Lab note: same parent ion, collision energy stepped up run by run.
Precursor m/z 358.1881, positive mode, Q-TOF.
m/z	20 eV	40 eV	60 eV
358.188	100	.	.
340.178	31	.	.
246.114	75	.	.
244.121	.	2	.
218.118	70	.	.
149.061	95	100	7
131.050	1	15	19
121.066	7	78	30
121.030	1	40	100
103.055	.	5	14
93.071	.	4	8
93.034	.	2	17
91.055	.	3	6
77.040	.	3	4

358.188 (C18H24N5O3+) rules the low-energy spectrum, and 121.030 (C7H5O2+) rules the high-energy one.
{"adduct": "[M+H]+", "formula": "C18H23N5O3", "smiles": "CCOc1ccccc1C(=O)N1CCCC1C(=O)NCc1nncn1C"}
